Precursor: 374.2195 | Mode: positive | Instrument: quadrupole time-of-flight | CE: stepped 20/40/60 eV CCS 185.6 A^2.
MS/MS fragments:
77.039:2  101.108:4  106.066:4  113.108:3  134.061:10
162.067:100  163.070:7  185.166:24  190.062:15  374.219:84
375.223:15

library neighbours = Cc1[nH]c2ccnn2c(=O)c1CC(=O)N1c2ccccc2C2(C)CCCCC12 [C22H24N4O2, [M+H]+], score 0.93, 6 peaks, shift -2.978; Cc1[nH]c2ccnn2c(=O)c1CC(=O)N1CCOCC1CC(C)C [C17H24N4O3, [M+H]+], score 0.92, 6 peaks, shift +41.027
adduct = [M+H]+
formula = C19H27N5O3
smiles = Cc1[nH]c2ccnn2c(=O)c1CC(=O)N1CCN(C2CCOCC2)CC1C
name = 5-methyl-6-{2-[(2S)-2-methyl-4-(oxan-4-yl)piperazin-1-yl]-2-oxoethyl}-4H,7H-pyrazolo[1,5-a]pyrimidin-7-one
